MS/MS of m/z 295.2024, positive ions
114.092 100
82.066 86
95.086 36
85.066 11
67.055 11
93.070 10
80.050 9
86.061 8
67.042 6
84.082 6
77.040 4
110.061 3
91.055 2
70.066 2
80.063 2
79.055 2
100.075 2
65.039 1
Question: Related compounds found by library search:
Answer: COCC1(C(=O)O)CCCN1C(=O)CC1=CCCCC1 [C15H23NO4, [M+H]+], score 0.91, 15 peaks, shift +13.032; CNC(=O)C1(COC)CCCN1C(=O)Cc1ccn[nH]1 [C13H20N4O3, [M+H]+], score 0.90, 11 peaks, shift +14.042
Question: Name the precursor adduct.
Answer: [M+H]+
Question: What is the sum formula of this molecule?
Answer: C16H26N2O3
Question: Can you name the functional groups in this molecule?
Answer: amide; methoxy; pyrrolidine
Question: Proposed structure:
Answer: CNC(=O)C1(COC)CCCN1C(=O)CC1=CCCCC1
Question: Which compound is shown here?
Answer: 1-[2-(cyclohex-1-en-1-yl)acetyl]-2-(methoxymethyl)-N-methylpyrrolidine-2-carboxamide
Question: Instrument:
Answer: Bruker timsTOF Pro 2
Question: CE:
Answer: 60 eV
Question: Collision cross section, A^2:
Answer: 169.6
